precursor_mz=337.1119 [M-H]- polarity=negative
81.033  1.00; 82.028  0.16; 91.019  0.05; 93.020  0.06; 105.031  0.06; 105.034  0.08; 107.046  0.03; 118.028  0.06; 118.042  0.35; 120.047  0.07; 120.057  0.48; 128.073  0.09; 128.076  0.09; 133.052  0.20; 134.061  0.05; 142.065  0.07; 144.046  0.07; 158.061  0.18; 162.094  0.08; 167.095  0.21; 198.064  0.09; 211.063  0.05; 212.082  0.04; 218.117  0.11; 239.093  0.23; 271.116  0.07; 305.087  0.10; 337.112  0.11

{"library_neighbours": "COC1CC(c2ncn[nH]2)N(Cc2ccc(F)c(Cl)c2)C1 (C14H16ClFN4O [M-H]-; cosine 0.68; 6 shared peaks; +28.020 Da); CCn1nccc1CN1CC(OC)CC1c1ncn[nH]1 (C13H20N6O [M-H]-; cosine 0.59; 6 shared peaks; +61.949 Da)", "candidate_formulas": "C15H16F2N4O3 (+0.4 ppm), C20H19ClN2O (+1.7 ppm), C12H20ClF5N2O (+2.2 ppm), C9H19ClN8O4 (-7.7 ppm); 72 CHNOPSFCl formulas within 10 ppm", "formula": "C15H16F2N4O3", "fragments": "239.093 C13H11N4O-; 158.061 C10H8NO-; 133.052 C6H5N4-; 120.057 C6H6N3-; 81.033 C5H5O-", "groups": "methoxy, tertiary amine, benzene ring, pyrrolidine", "smiles": "COC1CC(c2ncn[nH]2)N(Cc2ccc3c(c2)OC(F)(F)O3)C1", "instrument": "Bruker timsTOF Pro 2", "collision_energy": "40 eV", "ccs": "188.1"}
